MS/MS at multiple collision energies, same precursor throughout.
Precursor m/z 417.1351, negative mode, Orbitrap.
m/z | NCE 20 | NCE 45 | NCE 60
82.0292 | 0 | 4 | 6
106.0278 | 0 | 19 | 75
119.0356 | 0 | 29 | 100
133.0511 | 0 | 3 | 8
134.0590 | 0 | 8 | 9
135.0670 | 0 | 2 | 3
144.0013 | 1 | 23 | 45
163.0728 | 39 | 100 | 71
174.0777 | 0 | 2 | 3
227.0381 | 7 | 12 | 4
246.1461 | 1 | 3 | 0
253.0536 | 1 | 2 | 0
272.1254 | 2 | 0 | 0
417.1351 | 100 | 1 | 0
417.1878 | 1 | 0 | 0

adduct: [M-H]-
formula: C18H20ClFN8O
smiles: CCn1nnc2c(N3CCN(CC(=O)Nc4ccc(F)c(Cl)c4)CC3)ncnc21
